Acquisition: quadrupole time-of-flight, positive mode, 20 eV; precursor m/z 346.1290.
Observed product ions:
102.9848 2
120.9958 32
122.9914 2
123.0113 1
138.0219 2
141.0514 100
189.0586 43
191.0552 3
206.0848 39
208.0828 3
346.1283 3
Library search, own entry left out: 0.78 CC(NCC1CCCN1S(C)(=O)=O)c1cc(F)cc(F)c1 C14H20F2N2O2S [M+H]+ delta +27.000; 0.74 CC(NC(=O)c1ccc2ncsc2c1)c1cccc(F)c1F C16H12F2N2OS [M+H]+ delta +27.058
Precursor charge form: [M+H]+
Deduce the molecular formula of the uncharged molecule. C16H21F2NO3S
What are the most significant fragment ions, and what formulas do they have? 206.0848 C8H16NO3S+; 189.0586 C8H13O3S+; 141.0514 C8H7F2+
Determine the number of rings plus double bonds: 6
Candidate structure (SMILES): CC(NC(=O)CCS(=O)(=O)C1CCCC1)c1ccc(F)cc1F
Molecule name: 3-(cyclopentanesulfonyl)-N-[1-(2,4-difluorophenyl)ethyl]propanamide
